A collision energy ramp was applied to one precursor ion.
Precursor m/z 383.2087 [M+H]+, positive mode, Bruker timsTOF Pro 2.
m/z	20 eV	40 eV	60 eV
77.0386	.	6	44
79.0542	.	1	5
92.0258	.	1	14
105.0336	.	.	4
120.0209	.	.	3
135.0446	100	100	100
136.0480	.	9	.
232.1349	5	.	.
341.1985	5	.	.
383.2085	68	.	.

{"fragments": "135.0446 C8H7O2+; 77.0386 C6H5+", "formula": "C21H26N4O3", "name": "N-[1-(2-methoxybenzoyl)azepan-4-yl]-N-[(pyrimidin-5-yl)methyl]acetamide", "smiles": "c1ncncc1CN(C(C)=O)C1CCCN(C(=O)c2ccccc2OC)CC1"}
